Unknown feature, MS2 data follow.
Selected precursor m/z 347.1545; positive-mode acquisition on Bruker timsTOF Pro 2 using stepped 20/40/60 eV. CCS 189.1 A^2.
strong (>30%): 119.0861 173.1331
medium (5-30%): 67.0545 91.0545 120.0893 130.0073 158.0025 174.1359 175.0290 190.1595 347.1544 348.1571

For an [M+H]+ ion, the uncharged species has mass 347.1545 - 1.0073 = 346.1472 Da.
69 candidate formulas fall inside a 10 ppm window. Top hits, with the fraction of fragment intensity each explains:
C14H23FN4O3S -0.8 ppm, 94%
C17H22N4O2S +2.5 ppm, 94%
C14H20F2N4O4 +5.7 ppm, 85%
Parsimony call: C17H22N4O2S (+2.5 ppm, RDBE 9) beats C14H23FN4O3S, which covers the fragments equally but needs more heteroatom kinds.
Fragments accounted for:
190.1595 C13H20N+, loss of C4H3N3O2S
173.1331 C13H17+, loss of C4H6N4O2S
158.0025 C4H4N3O2S+, loss of C13H19N
130.0073 C3H4N3OS+, loss of C14H19NO
119.0861 C9H11+, loss of C8H12N4O2S
91.0545 C7H7+, loss of C10H16N4O2S
67.0545 C5H7+, loss of C12H16N4O2S
Substructures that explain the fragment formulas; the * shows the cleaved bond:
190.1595 *NCC1(c2ccc(C)c(C)c2)CCC1
173.1331 *CC1(c2ccc(C)c(C)c2)CCC1
158.0025 *C(=O)CSc1n[nH]c(=O)[nH]1
130.0073 *CSc1n[nH]c(=O)[nH]1
Our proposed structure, Cc1ccc(C2(CNC(=O)CSc3n[nH]c(=O)[nH]3)CCC2)cc1C, matches the formula C17H22N4O2S.
